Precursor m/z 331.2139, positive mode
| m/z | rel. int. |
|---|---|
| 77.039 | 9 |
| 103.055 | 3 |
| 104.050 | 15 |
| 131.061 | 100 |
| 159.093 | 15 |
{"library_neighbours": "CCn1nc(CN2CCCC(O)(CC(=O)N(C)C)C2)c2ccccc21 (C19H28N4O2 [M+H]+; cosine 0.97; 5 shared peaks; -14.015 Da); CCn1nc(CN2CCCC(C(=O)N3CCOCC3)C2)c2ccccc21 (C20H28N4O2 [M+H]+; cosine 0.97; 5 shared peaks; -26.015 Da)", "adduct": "[M+H]+", "neutral_mass": "330.2056", "formula": "C18H26N4O2", "diagnostic_ions": "77.039 = phenyl", "smiles": "CCn1nc(CN2CCCC(O)(CC(=O)NC)C2)c2ccccc21", "instrument": "Bruker timsTOF Pro 2", "collision_energy": "60 eV", "ccs": "180.3"}
